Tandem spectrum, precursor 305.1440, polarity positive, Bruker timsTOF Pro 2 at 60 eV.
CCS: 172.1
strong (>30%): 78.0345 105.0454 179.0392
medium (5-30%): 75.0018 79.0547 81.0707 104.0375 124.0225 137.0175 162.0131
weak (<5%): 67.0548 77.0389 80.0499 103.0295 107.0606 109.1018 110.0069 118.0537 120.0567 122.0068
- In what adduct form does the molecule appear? [M+H]+
- Candidate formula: C15H20N4OS
- What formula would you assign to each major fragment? 179.0392 C7H7N4S+, 137.0175 C6H5N2S+, 78.0345 C5H4N+
- Rings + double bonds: 8
- Substructures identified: alcohol, pyridine
- Structure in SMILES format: OCC1CCCCCC1Nc1nnc(-c2ccccn2)s1
- Title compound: (2-{[5-(pyridin-2-yl)-1,3,4-thiadiazol-2-yl]amino}cycloheptyl)methanol
